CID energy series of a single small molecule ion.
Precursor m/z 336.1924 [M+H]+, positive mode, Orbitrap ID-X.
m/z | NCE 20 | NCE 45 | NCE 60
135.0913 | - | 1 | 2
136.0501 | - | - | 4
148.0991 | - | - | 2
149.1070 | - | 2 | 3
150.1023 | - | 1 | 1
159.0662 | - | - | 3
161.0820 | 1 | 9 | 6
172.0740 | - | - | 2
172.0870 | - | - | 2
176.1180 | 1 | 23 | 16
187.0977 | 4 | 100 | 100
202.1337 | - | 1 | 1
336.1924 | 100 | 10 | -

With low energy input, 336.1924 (C18H22N7+) is the prominent product ion; with high energy input, 187.0977 (C10H11N4+) is.
FORMULA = C18H21N7
SMILES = Cc1nc(C2CC2)cc(N2CCN(c3nccn4nccc34)CC2)n1
